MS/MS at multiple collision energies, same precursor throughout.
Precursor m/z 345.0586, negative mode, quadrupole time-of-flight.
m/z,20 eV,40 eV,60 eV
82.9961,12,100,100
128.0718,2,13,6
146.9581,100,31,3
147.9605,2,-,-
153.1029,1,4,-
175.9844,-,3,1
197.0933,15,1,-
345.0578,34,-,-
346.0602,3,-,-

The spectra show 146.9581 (C4H3O2S2-) as the strongest signal at low energy, with 82.9961 (C4H3S-) taking its place at high energy.
adduct: [M-H]-
fragments: 197.0933 C9H13N2O3-; 146.9581 C4H3O2S2-; 128.0718 C6H10NO2-; 82.9961 C4H3S-
formula: C13H18N2O5S2
smiles: CN(CC(=O)NC1(C(=O)O)CCCC1)S(=O)(=O)c1cccs1
